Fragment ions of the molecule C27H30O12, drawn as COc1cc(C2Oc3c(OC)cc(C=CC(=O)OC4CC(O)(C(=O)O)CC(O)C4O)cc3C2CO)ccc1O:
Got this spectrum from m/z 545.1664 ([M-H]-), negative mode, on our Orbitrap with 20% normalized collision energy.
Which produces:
INTENSE [over 30%] at m/z 191.0559 [C7H11O6-].
MODERATE [5 to 30%] at m/z 545.1647 [C27H29O12-] 353.1012 [C20H17O6-] 173.0454 [C7H9O5-].
FAINT [up to 5%] at m/z 371.1113.
